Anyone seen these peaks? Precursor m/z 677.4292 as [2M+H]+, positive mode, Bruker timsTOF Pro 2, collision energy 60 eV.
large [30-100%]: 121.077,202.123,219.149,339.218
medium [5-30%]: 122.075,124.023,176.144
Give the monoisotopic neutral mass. 338.2107
Predicted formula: C20H26N4O
How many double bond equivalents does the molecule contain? 10
Structure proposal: O=C(NC1CCc2cn[nH]c2C1)c1ccc(N2CCCCCC2)cc1
